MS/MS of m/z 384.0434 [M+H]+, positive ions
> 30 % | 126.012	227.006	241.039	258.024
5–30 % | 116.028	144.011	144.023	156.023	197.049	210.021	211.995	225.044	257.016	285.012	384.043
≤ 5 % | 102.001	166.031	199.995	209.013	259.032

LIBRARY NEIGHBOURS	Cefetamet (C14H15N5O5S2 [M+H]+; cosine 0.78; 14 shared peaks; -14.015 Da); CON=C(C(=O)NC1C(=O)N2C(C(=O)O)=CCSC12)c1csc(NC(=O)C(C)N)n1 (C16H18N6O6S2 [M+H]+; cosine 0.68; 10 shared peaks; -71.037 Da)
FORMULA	C13H13N5O5S2
FRAGMENTS	285.012 C9H9N4O3S2+; 241.039 C8H9N4O3S+; 227.006 C7H7N4OS2+; 144.023 C4H6N3OS+; 126.012 C4H4N3S+
SMILES	O(C)N=C(C(=O)NC1C(=O)N2C(C(=O)O)=CCSC12)c1csc(N)n1
NAME	ceftizoxime
INSTRUMENT	Orbitrap ID-X
COLLISION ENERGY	NCE 20%
